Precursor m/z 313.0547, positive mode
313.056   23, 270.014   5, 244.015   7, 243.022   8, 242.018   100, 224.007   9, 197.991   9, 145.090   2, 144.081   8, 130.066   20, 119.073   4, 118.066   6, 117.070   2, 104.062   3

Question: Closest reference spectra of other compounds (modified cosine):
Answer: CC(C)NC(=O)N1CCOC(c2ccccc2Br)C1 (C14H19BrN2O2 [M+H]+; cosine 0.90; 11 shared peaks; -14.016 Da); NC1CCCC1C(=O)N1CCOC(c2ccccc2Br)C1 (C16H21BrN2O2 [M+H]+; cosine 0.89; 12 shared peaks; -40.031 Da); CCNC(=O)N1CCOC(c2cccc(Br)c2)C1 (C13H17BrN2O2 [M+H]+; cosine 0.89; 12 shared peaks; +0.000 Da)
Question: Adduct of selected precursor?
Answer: [M+H]+
Question: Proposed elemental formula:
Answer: C13H17BrN2O2
Question: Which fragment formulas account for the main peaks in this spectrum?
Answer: 242.018 C10H13BrNO+, 197.991 C8H9BrN+, 130.066 C9H8N+
Question: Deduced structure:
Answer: CC(N)C(=O)N1CCOC(c2ccccc2Br)C1
Question: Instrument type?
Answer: Bruker timsTOF Pro 2
Question: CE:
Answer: 20/40/60 eV combined
Question: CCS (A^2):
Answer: 162.5
